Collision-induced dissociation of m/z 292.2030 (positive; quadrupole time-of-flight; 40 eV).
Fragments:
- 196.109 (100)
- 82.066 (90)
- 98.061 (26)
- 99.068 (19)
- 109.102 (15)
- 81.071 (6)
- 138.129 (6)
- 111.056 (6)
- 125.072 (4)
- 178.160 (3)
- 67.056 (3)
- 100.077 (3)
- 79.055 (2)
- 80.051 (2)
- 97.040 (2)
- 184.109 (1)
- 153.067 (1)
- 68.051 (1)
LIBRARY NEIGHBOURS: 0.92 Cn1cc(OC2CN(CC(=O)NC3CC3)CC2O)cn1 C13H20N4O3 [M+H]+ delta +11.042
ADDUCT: [M+H]+
CANDIDATE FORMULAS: C16H25N3O2 (+3.6 ppm), C13H29N3O2S (-8.0 ppm), C11H23F2N7 (-8.8 ppm); 9 CHNOPSFCl formulas within 10 ppm
FORMULA: C16H25N3O2
PRECURSOR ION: C16H26N3O2+
SMILES: Cn1cc(OC2CN(CCC3=CCCCC3)CC2O)cn1
